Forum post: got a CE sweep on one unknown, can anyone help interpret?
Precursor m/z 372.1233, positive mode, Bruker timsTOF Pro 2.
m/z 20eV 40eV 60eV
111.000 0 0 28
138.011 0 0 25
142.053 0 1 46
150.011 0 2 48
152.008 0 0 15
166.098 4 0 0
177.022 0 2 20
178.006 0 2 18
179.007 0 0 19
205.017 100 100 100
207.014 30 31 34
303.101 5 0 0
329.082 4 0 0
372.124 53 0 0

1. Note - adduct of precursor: [M+H]+
2. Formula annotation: C18H18ClN5O2
3. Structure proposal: O=C(c1cnn(-c2ccc(Cl)cc2)c1)N1CCN(Cc2ccon2)CC1
